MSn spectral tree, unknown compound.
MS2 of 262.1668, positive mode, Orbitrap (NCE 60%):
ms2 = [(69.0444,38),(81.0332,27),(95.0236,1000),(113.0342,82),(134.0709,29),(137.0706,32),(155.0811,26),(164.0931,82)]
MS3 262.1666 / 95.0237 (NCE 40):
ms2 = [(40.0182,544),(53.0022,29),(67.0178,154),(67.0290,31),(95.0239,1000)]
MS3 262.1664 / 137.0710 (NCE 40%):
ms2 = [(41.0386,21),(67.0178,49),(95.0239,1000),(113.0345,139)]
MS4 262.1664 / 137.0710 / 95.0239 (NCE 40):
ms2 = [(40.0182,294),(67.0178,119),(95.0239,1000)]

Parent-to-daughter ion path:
C13H20N5O+, minus C9H17N3 gives C4H3N2O+
C13H20N5O+, minus C6H11N3 gives C7H9N2O+, minus C3H6 gives C4H3N2O+
1. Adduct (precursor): [M+H]+
2. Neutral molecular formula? C13H19N5O
3. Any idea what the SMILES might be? CCc1nn(C)cc1NC(=O)c1ccn(C(C)C)n1
